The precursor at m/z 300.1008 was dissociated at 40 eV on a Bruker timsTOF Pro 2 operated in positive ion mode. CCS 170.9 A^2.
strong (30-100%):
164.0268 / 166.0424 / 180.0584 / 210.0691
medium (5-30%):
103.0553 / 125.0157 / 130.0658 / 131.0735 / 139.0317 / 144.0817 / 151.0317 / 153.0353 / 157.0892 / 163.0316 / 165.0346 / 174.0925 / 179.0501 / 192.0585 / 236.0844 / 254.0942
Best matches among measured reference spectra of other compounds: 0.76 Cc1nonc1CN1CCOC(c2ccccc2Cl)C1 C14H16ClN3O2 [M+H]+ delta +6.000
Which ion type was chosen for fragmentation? [M+H]+
Determine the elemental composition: C14H18ClNO4
Diagnostic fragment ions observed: 125.0157 = chlorobenzyl
Identify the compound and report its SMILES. CC(O)(CN1CCOC(c2cccc(Cl)c2)C1)C(=O)O
